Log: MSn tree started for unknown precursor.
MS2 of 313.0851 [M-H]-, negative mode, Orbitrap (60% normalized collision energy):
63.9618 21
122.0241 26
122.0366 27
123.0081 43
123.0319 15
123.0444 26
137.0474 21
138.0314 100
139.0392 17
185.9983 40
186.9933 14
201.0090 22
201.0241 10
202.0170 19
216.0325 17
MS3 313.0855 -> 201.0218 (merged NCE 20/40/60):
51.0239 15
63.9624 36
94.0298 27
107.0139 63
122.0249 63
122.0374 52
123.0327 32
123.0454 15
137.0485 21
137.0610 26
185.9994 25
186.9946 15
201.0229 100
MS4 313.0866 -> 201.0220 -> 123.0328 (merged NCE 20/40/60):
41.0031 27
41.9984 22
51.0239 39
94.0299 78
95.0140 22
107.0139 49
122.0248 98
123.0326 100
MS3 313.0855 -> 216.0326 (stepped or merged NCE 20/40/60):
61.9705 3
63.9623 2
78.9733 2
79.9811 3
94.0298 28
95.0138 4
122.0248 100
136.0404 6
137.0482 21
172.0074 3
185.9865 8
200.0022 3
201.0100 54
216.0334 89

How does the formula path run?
C13H17N2O5S- -(C5H8N2O)-> C8H9O4S-
C13H17N2O5S- -(C5H7NO)-> C8H10NO4S-
1. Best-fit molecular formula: C13H18N2O5S
2. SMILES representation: c1(S(=O)(=O)NCC(=O)NC2CC2)ccc(OC)c(OC)c1
